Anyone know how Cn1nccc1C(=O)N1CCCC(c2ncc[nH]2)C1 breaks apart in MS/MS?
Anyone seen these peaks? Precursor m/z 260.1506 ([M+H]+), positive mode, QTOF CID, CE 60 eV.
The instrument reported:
strong (>30%): 109.0401
medium (5-30%): 81.0454 95.0609 119.0609 121.0763
weak (<5%): 82.0527 106.0529 107.0608 135.0924
